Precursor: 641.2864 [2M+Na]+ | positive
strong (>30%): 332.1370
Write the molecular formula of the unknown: C18H19N3O2
Looking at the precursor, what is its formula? C36H38N6NaO4+
MS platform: Bruker timsTOF Pro 2
Which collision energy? 20 eV
CCS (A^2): 248.5
